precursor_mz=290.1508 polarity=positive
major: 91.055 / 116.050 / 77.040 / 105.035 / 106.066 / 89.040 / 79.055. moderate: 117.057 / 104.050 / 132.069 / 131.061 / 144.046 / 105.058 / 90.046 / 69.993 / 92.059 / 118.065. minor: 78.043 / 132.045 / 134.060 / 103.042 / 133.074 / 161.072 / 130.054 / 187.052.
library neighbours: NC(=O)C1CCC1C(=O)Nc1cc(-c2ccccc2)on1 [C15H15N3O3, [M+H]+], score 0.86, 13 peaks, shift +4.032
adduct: [M+H]+
candidate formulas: C15H19N3O3 (+3.1 ppm), C14H24ClNO3 (-3.3 ppm), C13H21F2N3S (+3.8 ppm), C10H19F4N3O2 (+7.6 ppm), C15H22ClF2N (+9.1 ppm); 20 CHNOPSFCl formulas within 10 ppm
formula: C15H19N3O3
precursor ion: C15H20N3O3+
fragments: 144.046 C9H6NO+; 132.069 C8H8N2+; 131.061 C8H7N2+; 118.065 C8H8N+; 116.050 C8H6N+; 79.055 C6H7+; 77.040 C6H5+
rdbe: 8
smiles: CCC(CCO)NC(=O)Nc1cc(-c2ccccc2)on1
name: 3-(1-hydroxypentan-3-yl)-1-(5-phenyl-1,2-oxazol-3-yl)urea
instrument: Bruker timsTOF Pro 2
collision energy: 60 eV
ccs: 171.4
